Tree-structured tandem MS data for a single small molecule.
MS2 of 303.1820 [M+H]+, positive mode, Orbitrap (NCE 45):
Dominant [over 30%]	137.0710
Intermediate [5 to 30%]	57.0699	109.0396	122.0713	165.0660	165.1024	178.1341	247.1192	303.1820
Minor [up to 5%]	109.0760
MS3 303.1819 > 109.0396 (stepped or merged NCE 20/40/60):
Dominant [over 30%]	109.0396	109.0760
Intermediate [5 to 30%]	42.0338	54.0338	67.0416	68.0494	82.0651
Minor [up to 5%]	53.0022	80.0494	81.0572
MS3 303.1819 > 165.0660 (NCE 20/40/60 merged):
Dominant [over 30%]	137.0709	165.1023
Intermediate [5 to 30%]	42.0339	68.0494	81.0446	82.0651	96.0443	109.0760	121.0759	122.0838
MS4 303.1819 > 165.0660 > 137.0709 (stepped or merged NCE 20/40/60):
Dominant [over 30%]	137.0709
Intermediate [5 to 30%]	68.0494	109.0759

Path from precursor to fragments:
C16H23N4O2+ -(C11H18N2O)-> C5H5N2O+
C16H23N4O2+ -(C8H14N2)-> C8H9N2O2+ -(CO)-> C7H9N2O+
{"formula": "C16H22N4O2", "smiles": "O(C)c1ccc(N(C)C(=O)c2cc(C(C)(C)C)nn2C)cn1"}
